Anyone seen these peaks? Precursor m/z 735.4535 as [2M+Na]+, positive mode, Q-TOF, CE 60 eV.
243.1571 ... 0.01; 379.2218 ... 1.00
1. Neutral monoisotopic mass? 356.2325
2. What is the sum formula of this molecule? C19H28N6O
3. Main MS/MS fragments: 379.2218 C19H28N6NaO+
4. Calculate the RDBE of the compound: 9
